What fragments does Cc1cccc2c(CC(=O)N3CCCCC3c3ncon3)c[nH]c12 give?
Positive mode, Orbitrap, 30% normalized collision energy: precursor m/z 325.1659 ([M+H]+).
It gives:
strong (>30%): 84.0805 144.0807 154.0974
